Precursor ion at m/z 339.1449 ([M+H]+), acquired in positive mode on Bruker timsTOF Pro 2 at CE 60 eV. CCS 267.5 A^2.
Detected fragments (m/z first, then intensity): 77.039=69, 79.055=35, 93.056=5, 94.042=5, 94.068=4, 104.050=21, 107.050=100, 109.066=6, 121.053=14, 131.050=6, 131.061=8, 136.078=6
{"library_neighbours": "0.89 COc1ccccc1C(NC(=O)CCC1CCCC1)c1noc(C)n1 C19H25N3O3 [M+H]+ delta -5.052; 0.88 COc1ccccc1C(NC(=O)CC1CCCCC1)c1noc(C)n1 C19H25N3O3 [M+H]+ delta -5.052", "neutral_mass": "338.1379", "formula": "C18H18N4O3", "name": "3-[(2-methoxyphenyl)(5-methyl-1,2,4-oxadiazol-3-yl)methyl]-1-phenylurea", "smiles": "COc1ccccc1C(NC(=O)Nc1ccccc1)c1noc(C)n1"}
